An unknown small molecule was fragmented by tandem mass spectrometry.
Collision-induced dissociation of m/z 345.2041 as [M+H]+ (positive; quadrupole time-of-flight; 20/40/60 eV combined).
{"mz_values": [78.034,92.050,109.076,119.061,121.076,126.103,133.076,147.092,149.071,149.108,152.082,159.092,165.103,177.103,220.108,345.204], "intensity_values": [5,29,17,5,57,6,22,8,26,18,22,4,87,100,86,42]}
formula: C17H24N6O2
smiles: C1CN(c2ncccc2CNC(=O)NCCc2cnn(C)c2)CCO1
